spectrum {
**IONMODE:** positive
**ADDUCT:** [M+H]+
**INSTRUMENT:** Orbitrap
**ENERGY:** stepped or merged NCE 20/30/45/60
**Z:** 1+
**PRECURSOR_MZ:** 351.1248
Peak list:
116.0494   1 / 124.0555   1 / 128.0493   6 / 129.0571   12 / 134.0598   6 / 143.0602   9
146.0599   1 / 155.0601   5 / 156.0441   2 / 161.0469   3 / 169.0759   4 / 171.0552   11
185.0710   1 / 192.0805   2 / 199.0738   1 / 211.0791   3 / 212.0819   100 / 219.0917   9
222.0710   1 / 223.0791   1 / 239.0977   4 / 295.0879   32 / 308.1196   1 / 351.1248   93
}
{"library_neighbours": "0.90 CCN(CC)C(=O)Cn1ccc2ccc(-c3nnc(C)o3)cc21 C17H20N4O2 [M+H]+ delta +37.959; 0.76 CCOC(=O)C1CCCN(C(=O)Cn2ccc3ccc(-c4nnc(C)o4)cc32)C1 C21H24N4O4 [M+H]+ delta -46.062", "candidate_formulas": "C11H16F6N4O2 (-0.6 ppm), C19H15FN4O2 (-1.1 ppm), C13H21Cl2FN6 (-3.9 ppm); 48 CHNOPSFCl formulas within 5 ppm", "formula": "C19H15FN4O2", "fragments": "239.0977 C15H12FN2+; 219.0917 C15H11N2+; 212.0819 C12H10N3O+; 171.0552 C10H7N2O+; 155.0601 C10H7N2+; 143.0602 C9H7N2+; 134.0598 C8H8NO+; 128.0493 C9H6N+", "rdbe": "14", "smiles": "c1(NC(=O)Cn2ccc3ccc(-c4nnc(C)o4)cc32)ccccc1F"}
